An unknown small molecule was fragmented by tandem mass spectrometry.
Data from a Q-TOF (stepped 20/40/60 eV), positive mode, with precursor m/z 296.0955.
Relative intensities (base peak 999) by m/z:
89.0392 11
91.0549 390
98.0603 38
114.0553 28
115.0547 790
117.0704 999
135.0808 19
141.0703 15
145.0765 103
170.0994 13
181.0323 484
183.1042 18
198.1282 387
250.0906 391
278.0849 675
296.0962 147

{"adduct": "[M+H]+", "neutral_mass": "295.0878", "fragments": "278.0849 C14H16NO3S+, 250.0906 C13H16NO2S+, 181.0323 C9H9O2S+, 117.0704 C9H9+, 115.0547 C9H7+", "formula": "C14H17NO4S", "smiles": "C1Cc2ccc(S(=O)(=O)N3CCC(C(=O)O)C3)cc2C1"}
